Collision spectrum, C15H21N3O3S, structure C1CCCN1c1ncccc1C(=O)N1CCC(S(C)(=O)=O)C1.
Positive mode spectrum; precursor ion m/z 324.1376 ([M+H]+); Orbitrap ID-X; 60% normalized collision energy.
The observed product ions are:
128.0497 -> 0.03 (C9H6N+); 130.0652 -> 0.22 (C9H8N+); 146.0602 -> 0.03 (C9H8NO+); 147.0554 -> 0.07 (C8H7N2O+); 147.0919 -> 0.02 (C9H11N2+); 156.0683 -> 0.30; 157.0762 -> 1.00 (C10H9N2+); 175.0869 -> 0.34 (C10H11N2O+)
